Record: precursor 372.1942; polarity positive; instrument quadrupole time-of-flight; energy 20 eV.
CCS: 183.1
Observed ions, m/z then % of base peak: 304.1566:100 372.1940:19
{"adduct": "[M+H]+", "neutral_mass": "371.1858", "formula": "C21H21N7", "fragments": "304.1566 C18H18N5+", "groups": "benzene ring; pyrazole", "smiles": "Cc1cc(C)n(-c2cncc(N3Cc4ccccc4C(n4cccn4)C3)n2)n1"}
